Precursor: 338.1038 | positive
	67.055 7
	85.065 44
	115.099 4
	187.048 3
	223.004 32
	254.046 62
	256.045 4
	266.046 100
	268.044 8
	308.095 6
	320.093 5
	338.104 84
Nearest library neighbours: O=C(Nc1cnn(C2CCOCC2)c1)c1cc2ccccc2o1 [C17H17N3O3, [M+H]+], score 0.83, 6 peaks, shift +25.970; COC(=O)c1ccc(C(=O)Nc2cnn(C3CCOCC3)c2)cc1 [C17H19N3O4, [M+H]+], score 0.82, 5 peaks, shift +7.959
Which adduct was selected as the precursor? [M+H]+
Formulas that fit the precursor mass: C14H18F3NO3S (+1.7 ppm), C20H19NS2 (+1.9 ppm), C9H21FNO9P (+8.1 ppm); 78 CHNOPSFCl formulas within 10 ppm
Anyone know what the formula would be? C14H18F3NO3S
Top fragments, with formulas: 320.093 C14H17F3NO2S+, 308.095 C13H17F3NO2S+, 268.044 C12H11FNO3S+, 266.046 C10H11F3NO2S+, 254.046 C9H11F3NO2S+, 223.004 C8H6F3O2S+, 85.065 C5H9O+, 67.055 C5H7+
What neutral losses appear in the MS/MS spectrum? H2O (water) to 320.093; CH2O (formaldehyde) to 308.095
What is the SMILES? c1(CC(F)(F)F)ccc(S(=O)(=O)N(C)CC2CCOC2)cc1
Instrument: Bruker timsTOF Pro 2
Collision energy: 20 eV
Collision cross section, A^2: 167.5
